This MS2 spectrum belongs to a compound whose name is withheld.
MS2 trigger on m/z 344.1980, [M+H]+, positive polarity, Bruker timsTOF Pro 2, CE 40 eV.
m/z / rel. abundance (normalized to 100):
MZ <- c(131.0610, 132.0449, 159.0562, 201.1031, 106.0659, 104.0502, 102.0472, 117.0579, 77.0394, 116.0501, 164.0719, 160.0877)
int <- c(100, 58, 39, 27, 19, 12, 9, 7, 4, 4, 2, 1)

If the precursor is [M+H]+, then M = 344.1980 - 1.0073 = 343.1907 Da.
Candidates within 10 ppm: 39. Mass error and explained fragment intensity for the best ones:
C12H25N9OS +1.3 ppm, 76%
C19H25N3O3 +3.3 ppm, 100%
C13H26N7O2P +6.3 ppm, 76%
Taking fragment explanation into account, C19H25N3O3 ranks highest (+3.3 ppm; RDBE 9).
Working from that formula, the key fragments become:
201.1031 C12H13N2O+, loss of C7H13NO2
159.0562 C9H7N2O+, loss of C10H19NO2
132.0449 C8H6NO+, loss of C11H20N2O2
131.0610 C8H7N2+, loss of C11H19NO3
117.0579 C8H7N+, loss of C11H19N2O3
106.0659 C7H8N+, loss of C12H18N2O3
104.0502 C7H6N+, loss of C12H20N2O3
Fragment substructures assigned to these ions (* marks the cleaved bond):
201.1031 *C(c1ccccc1)c1noc(CCC)n1
159.0562 *c1nc(C(*)c2ccccc2)no1
132.0449 *C(=O)NC(*)c1ccccc1
106.0659 *NC(*)c1ccccc1
Verdict: CCCc1nc(C(NC(=O)COC2CCCC2)c2ccccc2)no1 (formula C19H25N3O3).
